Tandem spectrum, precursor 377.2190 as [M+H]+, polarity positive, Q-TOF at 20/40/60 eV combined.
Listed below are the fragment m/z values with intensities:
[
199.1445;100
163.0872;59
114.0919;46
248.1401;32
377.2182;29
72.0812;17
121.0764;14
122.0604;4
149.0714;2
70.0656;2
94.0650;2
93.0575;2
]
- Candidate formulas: C19H28N4O4 (+1.8 ppm), C17H30F2N4OS (+2.4 ppm), C17H25FN8O (-4.8 ppm), C20H29FN4S (+5.4 ppm), C19H31ClF2N2O (+6.4 ppm); 44 CHNOPSFCl formulas within 10 ppm
- what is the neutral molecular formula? C19H28N4O4
- Can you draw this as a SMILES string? c1cc(NC(=O)CN(CC)CC(=O)N2CCOC(C)C2)ccc1NC(C)=O
